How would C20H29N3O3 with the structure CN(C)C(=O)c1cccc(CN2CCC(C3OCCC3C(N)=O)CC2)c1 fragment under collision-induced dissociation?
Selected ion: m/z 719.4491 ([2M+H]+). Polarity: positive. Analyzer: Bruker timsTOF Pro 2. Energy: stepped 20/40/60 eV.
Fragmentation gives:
mass_to_charge = np.array([242.185, 266.186, 315.172, 360.228])
intensity = np.array([12, 3, 8, 100])
